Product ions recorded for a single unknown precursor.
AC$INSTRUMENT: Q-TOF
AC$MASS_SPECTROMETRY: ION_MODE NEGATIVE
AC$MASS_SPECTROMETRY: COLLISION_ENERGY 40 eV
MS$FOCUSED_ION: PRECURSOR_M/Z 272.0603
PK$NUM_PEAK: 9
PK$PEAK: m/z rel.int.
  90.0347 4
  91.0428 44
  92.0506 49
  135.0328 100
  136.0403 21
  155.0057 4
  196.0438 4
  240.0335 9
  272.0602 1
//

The [M-H]- assignment implies a neutral mass of 272.0603 + 1.0073 = 273.0676 Da.
Candidate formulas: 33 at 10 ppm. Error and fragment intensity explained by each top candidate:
C9H9F2N5O3 +0.8 ppm, 100%
C11H15NO5S +1.8 ppm, 100%
C13H12N3O2P +3.2 ppm, 100%
The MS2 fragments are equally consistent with C11H15NO5S and with C9H9F2N5O3; C11H15NO5S is the formula (+1.8 ppm, RDBE 5).
Given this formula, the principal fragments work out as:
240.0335 C10H10NO4S-, loss of methanol (CH4O)
136.0403 C7H6NO2-, loss of C4H8O3S
135.0328 C7H5NO2-, loss of C4H9O3S
92.0506 C6H6N-, loss of C5H8O5S
91.0428 C6H5N-, loss of C5H9O5S
The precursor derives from 4-(2-methoxypropanesulfonamido)benzoic acid (C11H15NO5S), SMILES COC(C)CS(=O)(=O)Nc1ccc(C(=O)O)cc1.
